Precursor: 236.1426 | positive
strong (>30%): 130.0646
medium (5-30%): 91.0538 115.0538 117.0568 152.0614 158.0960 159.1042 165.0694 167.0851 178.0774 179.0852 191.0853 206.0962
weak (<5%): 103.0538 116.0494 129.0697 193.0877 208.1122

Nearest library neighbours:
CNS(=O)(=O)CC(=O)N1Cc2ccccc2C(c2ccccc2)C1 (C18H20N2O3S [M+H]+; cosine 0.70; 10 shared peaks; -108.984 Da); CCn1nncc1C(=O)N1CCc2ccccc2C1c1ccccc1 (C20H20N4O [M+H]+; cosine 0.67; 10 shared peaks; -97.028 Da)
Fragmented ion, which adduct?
[M+H-H2O]+
Suggest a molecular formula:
C17H19NO
Assign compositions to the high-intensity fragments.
206.0962 C15H12N+, 179.0852 C14H11+, 178.0774 C14H10+, 167.0851 C13H11+, 158.0960 C11H12N+, 130.0646 C9H8N+, 117.0568 C8H7N+, 91.0538 C7H7+
Which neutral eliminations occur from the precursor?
C6H6 (benzene) to 158.0960
Give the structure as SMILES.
OC(c1ccccc1)(c1ccccc1)C1CCCN1
Instrument:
Orbitrap ID-X
CE:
NCE 60
